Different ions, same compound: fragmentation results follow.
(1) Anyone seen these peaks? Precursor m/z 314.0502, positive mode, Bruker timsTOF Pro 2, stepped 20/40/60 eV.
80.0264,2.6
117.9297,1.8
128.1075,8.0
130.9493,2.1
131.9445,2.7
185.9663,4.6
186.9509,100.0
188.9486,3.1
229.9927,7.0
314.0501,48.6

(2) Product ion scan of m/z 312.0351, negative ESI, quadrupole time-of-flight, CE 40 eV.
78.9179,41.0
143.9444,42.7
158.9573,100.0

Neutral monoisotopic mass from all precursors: 313.0429 from 314.0502 as [M+H]+, 313.0424 from 312.0351 as [M-H]-.
Formula: C12H16BrN3O2
Fragments: from the [M-H]- precursor, 158.9573 C4H4BrN2-; 143.9444 C4H3BrN-; 78.9179 Br-
Smiles: C1CC2OCCN(C(=O)c3[nH]nc(C)c3Br)C2C1
